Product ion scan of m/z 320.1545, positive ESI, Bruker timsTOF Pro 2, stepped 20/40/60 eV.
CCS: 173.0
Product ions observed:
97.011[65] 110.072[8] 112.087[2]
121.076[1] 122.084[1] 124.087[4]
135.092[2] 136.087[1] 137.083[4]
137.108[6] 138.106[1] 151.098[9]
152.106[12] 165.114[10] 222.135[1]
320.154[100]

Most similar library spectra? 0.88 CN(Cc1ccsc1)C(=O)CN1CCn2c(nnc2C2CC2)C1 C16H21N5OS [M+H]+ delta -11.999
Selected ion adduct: [M+H]+
Neutral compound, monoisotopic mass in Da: 319.1467
Assigned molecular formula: C15H21N5OS
What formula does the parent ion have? C15H22N5OS+
Which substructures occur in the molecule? amide; tertiary amine; thiophene
Report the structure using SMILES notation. C1c2nnc(CC)n2CCN1CC(=O)N(C)Cc1cccs1
